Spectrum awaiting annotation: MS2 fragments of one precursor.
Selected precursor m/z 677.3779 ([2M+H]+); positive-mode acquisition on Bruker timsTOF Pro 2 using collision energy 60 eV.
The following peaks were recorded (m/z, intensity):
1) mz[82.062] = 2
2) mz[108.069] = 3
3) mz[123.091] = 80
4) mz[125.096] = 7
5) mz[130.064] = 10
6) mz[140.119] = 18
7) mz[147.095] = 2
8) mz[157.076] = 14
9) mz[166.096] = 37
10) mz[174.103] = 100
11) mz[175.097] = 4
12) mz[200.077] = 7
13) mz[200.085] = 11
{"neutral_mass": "338.1855", "precursor_ion": "C36H45N12O2+", "fragments": "174.103 C10H12N3+, 166.096 C8H12N3O+, 123.091 C7H11N2+", "formula": "C18H22N6O", "rdbe": "11", "groups": "urea, benzene ring, pyrazole", "smiles": "Cc1cc(CC(C)NC(=O)Nc2cnn(-c3ccccc3)c2C)n[nH]1"}
